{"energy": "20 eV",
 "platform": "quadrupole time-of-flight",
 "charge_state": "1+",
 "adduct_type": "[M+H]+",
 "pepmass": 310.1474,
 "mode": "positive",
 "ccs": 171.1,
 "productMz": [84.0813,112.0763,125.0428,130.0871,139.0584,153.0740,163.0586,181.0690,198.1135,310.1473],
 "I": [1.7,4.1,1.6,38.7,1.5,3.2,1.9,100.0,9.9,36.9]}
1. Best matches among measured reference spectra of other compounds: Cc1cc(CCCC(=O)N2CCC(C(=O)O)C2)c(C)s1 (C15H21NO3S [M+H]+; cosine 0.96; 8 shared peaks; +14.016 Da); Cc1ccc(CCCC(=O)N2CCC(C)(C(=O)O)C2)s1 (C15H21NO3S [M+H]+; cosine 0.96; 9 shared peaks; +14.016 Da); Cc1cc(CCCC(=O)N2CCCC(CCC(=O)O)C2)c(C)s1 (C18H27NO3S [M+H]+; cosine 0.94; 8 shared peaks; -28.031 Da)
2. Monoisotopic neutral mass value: 309.1399
3. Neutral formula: C16H23NO3S
4. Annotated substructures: carboxylic acid, amide, pyrrolidine, thiophene
5. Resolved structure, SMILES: Cc1cc(CCCC(=O)N2CCC(C)(C(=O)O)C2)c(C)s1
